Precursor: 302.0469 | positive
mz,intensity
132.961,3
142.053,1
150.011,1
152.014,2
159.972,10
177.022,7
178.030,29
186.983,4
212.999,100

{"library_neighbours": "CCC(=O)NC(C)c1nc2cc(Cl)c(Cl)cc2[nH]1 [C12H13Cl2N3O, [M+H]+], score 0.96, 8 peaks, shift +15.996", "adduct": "[M+H]+", "neutral_mass": "301.0385", "formula": "C12H13Cl2N3O2", "precursor_ion": "C12H14Cl2N3O2+", "fragments": "212.999 C9H7Cl2N2+; 186.983 C7H5Cl2N2+; 177.022 C9H6ClN2+", "rdbe": "7", "groups": "amide; methoxy; benzene ring; imidazole; aryl chloride", "smiles": "COCC(=O)NC(C)c1nc2cc(Cl)c(Cl)cc2[nH]1", "name": "N-[1-(5,6-dichloro-1H-1,3-benzodiazol-2-yl)ethyl]-2-methoxyacetamide", "instrument": "Bruker timsTOF Pro 2", "collision_energy": "40 eV"}
